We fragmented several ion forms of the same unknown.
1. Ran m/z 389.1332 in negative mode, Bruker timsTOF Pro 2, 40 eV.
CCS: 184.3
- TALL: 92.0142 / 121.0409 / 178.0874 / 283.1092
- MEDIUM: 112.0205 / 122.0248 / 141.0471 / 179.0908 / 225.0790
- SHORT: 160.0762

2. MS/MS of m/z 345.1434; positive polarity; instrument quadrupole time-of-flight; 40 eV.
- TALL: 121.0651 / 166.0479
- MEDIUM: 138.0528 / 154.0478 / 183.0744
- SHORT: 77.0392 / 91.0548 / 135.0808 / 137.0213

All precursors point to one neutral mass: 344.1350 from 389.1332 as [M+HCOO]-; 344.1361 from 345.1434 as [M+H]+.
formula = C16H19F3N2O3
fragments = from the [M+H]+ precursor, 183.0744 C6H10F3N2O+, 166.0479 C6H7F3NO+, 154.0478 C5H7F3NO+, 138.0528 C5H7F3N+, 121.0651 C8H9O+
smiles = COc1ccc(CCC(=O)N2CC(C(N)=O)C(C(F)(F)F)C2)cc1
